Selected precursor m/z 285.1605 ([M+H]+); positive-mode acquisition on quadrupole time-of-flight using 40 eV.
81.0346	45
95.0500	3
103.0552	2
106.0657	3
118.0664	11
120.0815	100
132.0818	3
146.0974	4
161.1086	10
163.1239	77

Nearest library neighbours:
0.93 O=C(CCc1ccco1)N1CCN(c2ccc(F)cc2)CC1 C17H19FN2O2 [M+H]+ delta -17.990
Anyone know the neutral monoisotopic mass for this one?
284.1525
Formulas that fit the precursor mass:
C17H20N2O2 (+2.6 ppm), C11H22F2N2O4 (-5.4 ppm), C13H26ClFO3 (-7.8 ppm); 22 CHNOPSFCl formulas within 10 ppm
Anyone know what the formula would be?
C17H20N2O2
Proposed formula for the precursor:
C17H21N2O2+
Fragment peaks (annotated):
163.1239 C10H15N2+; 161.1086 C10H13N2+; 120.0815 C8H10N+; 118.0664 C8H8N+; 81.0346 C5H5O+
Which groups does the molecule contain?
amide; aniline nitrogen; benzene ring; piperazine; furan
Suggested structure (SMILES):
c1cccc(N2CCN(C(=O)CCc3ccco3)CC2)c1
Annotated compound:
3-(furan-2-yl)-1-(4-phenylpiperazin-1-yl)propan-1-one
